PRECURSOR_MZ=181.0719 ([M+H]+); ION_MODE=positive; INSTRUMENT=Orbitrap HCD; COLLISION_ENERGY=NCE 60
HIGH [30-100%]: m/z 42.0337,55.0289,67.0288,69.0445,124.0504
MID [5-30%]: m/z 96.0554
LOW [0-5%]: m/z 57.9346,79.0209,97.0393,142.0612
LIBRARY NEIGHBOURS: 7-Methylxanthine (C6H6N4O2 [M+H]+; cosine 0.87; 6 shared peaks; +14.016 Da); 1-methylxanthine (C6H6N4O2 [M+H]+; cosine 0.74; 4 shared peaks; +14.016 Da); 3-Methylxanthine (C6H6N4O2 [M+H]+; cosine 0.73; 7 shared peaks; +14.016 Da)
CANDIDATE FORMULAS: C7H8N4O2 (-0.6 ppm), C7H16OS2 (+2.0 ppm)
FORMULA: C7H8N4O2
NP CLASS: Alkaloids > Pseudoalkaloids > Purine alkaloids
GROUPS: imidazole, pyrimidine
NAME: paraxanthine
SMILES: Cn1c(=O)[nH]c2ncn(C)c2c1=O
REPORTED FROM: Mus musculus, Citrus maxima
